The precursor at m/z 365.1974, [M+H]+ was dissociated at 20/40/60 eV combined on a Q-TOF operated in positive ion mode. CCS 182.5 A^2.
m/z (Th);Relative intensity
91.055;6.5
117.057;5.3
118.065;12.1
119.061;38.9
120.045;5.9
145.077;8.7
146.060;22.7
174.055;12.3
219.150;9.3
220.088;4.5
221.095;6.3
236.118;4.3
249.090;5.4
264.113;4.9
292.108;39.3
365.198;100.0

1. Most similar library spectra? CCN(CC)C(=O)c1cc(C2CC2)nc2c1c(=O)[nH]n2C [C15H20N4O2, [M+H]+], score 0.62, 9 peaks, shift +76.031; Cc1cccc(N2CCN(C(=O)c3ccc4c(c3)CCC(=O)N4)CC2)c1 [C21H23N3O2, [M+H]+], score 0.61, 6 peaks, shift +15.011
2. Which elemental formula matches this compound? C21H24N4O2
3. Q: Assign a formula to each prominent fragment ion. 292.108 C17H14N3O2+; 174.055 C10H8NO2+; 146.060 C9H8NO+; 119.061 C7H7N2+; 118.065 C8H8N+
4. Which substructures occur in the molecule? amide, benzene ring, imidazole
5. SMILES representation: CCN(CC)C(=O)c1cccc(NC(=O)C(C)n2cnc3ccccc32)c1
6. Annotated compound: 3-[2-(1H-1,3-benzodiazol-1-yl)propanamido]-N,N-diethylbenzamide
